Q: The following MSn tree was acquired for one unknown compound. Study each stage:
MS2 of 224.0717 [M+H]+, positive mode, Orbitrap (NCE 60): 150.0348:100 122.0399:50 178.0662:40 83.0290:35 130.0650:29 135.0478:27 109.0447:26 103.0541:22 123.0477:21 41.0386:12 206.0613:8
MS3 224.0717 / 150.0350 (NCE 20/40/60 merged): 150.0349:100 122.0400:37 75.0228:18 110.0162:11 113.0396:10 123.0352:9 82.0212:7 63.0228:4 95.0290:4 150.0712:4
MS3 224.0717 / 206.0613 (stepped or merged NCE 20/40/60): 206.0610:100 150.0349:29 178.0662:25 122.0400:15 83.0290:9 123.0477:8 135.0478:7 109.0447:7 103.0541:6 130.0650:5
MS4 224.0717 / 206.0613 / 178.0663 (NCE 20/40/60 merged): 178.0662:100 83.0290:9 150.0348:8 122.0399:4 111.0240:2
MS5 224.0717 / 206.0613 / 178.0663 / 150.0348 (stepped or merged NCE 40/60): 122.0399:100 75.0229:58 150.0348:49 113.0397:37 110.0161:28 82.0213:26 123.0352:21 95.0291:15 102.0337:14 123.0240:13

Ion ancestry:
C11H11FNO3+, minus C3H6O2 gives C8H5FNO+
C11H11FNO3+, minus H2O gives C11H9FNO2+, minus CO gives C10H9FNO+, minus C2H4 gives C8H5FNO+
What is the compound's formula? C11H10FNO3
Report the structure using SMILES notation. O=C(O)c1cc(N2CCCC2=O)ccc1F
